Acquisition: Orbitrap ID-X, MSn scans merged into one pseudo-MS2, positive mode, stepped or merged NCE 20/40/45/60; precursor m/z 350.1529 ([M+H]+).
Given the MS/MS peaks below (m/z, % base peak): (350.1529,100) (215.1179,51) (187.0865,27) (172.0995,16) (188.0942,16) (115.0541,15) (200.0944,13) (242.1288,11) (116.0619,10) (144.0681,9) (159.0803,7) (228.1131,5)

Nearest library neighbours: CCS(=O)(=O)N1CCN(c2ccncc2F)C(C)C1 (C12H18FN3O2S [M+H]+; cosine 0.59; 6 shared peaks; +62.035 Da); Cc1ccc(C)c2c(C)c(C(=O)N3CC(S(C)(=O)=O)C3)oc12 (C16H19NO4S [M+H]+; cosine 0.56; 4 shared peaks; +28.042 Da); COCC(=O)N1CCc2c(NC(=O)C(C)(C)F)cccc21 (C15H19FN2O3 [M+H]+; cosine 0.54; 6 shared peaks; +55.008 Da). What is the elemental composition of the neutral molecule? C17H23N3O3S. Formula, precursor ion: C17H24N3O3S+. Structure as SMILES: CCCS(=O)(=O)N1CCCn2nc(-c3cccc(OC)c3)cc2C1. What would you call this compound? 2-(3-METHOXYPHENYL)-5-(PROPANE-1-SULFONYL)-4H,5H,6H,7H,8H-PYRAZOLO[1,5-A][1,4]DIAZEPINE.
